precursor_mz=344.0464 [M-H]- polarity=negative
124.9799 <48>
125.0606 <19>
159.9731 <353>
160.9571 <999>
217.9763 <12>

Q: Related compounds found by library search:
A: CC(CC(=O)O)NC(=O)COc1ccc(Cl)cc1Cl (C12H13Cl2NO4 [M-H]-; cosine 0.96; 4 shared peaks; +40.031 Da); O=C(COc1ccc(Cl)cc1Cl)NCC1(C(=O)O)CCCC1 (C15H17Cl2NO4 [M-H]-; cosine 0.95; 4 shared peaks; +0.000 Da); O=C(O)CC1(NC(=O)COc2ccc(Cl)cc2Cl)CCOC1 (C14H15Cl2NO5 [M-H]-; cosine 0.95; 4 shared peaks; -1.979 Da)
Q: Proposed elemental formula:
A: C15H17Cl2NO4
Q: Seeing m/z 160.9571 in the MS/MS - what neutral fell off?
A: C9H13NO3
Q: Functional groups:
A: carboxylic acid; amide; benzene ring; aryl chloride
Q: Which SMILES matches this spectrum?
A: O=C(COc1cc(Cl)ccc1Cl)NC1CCC(C(=O)O)CC1
Q: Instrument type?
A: Bruker timsTOF Pro 2
Q: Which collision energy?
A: 40 eV
Q: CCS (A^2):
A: 188.2
